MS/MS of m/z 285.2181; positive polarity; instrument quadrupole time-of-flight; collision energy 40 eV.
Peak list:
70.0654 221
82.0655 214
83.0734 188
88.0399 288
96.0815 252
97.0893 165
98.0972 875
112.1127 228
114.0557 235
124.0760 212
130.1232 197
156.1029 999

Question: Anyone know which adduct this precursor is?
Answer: [M+H]+
Question: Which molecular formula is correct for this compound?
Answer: C15H28N2O3
Question: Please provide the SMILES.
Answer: O(C)C1CN(C(=O)NCC2CCC(C)(C)O2)CCC1C
